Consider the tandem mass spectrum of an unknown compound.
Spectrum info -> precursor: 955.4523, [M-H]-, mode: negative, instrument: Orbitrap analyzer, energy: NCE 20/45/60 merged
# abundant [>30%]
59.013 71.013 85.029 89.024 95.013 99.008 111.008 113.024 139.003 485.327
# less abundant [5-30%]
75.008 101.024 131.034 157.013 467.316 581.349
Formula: C47H72O20
Name: Celosin H
Smiles: CC1(C)CCC2(C(=O)OC3OC(CO)C(O)C(O)C3O)CCC3(C)C(=CCC4C5(C)CC(O)C(OC6OC(C(=O)O)C(O)C(OC7OCC(O)C(O)C7O)C6O)C(C)(C=O)C5CCC43C)C2C1
